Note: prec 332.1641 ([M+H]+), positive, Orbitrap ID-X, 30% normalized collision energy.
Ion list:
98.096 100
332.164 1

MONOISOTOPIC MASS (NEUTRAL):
331.1579
Molecular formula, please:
C15H21N7S
Main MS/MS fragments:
98.096 C6H12N+
Annotated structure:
CC(C)c1cc(-c2nn3c(CN4CCCCC4)nnc3s2)n[nH]1
